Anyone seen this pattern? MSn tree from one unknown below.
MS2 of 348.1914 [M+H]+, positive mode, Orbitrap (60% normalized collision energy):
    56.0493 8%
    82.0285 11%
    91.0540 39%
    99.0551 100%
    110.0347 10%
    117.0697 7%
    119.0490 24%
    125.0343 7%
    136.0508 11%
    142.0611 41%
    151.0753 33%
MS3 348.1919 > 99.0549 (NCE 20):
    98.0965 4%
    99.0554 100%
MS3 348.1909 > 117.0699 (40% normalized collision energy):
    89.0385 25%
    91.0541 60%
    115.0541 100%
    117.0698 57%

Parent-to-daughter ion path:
C18H26N3O4+ -(C14H19NO3)-> C4H7N2O+
C18H26N3O4+ -(C9H17N3O4)-> C9H9+
formula: C18H25N3O4
smiles: COc1cc(C(C)NC(=O)c2cc(=O)[nH]n2C)ccc1OCCCC
